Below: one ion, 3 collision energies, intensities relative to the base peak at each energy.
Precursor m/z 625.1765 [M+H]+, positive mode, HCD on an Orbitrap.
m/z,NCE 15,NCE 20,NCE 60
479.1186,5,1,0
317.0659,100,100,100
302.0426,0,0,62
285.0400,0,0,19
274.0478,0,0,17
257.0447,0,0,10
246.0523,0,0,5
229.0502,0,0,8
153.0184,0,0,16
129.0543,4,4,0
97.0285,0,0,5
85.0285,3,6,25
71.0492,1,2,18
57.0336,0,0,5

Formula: C28H32O16
Np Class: Shikimates and Phenylpropanoids / Flavonoids
Smiles: C1(C)OC(OC2C(Oc3c(-c4ccc(O)c(OC)c4)oc4cc(O)cc(O)c4c3=O)OC(CO)C(O)C2O)C(O)C(O)C1O
Name: Isorhamnetin 3-neohesperidoside
Reported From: Calendula officinalis, Zea mays
